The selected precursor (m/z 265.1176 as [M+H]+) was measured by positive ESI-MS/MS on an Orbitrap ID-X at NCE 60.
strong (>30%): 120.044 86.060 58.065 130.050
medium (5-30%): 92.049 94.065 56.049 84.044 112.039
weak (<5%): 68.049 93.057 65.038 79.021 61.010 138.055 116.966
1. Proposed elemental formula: C13H16N2O4
2. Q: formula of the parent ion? C13H17N2O4+
3. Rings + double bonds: 7
4. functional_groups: carboxylic acid, amide, pyridine, morpholine
5. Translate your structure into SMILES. O=C(O)CC1COCCN1C(=O)Cc1ccncc1
